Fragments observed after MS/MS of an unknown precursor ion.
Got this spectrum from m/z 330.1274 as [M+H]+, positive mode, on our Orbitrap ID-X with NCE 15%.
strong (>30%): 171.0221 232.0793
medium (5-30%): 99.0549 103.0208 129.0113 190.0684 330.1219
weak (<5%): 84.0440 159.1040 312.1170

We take [M+H]+, so the intact neutral weighs 330.1274 - 1.0073 = 329.1201 Da.
Candidates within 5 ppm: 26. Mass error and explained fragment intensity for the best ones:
C9H21ClFN7OS +0.1 ppm, 100%
C8H21FN7O2PS +0.7 ppm, 100%
C17H19N3O2S +1.0 ppm, 100%
C14H20FN3O3S -2.5 ppm, 100%
C14H17F2N3O4 +4.3 ppm, 96%
Equal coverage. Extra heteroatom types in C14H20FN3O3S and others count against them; C17H19N3O2S stands (+1.0 ppm, RDBE 10).
Given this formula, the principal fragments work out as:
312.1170 C17H18N3OS+, loss of water (H2O)
232.0793 C13H14NOS+, loss of C4H6N2O
190.0684 C11H12NS+, loss of C6H8N2O2
171.0221 C6H7N2O2S+, loss of C11H13N
129.0113 C4H5N2OS+, loss of C13H15NO
99.0549 C4H7N2O+, loss of C13H13NOS
Interpreted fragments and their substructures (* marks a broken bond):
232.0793 *C(=O)CSc1cn(CCC)c2ccccc12
190.0684 *Sc1cn(CCC)c2ccccc12
171.0221 *SCC(=O)Nc1cc(C)on1
99.0549 *Nc1cc(C)on1
Formula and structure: C17H19N3O2S; C(C)Cn1cc(SCC(=O)Nc2cc(C)on2)c2ccccc21
